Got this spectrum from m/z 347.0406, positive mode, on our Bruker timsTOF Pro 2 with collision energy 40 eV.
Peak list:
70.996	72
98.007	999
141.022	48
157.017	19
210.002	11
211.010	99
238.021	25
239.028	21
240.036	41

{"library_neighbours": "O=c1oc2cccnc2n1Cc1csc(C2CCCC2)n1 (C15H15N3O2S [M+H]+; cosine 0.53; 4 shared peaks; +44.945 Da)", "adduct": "[M+H]+", "candidate_formulas": "C12H15ClN4O2S2 (+2.4 ppm), C14H12F2O6S (+3.1 ppm), C9H12F6O5S (+6.8 ppm), C11H8F2N4O7 (-8.0 ppm); 136 CHNOPSFCl formulas within 10 ppm", "formula": "C12H15ClN4O2S2", "fragments": "141.022 C6H6ClN2+, 98.007 C4H4NS+", "smiles": "n1cscc1CN(C)S(=O)(=O)c1cnc(NCC)c(Cl)c1"}
